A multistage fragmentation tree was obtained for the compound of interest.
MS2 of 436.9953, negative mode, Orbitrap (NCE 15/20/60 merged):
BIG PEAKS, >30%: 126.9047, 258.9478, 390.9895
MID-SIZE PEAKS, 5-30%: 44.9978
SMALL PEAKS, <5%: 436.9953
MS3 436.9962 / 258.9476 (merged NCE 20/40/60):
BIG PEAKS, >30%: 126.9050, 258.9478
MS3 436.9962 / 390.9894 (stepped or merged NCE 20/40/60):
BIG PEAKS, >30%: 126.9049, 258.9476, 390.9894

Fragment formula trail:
C12H14IN4O6-, minus CH2O2 gives C11H12IN4O4-
ADDUCT	[M+HCOO]-
FORMULA	C11H13IN4O4
CLASS	Pyrrolopyrimidine nucleosides and nucleotides
SMILES	Nc1ncnc2c1c(I)cn2C1OC(CO)C(O)C1O
NAME	5-Iodotubercidin
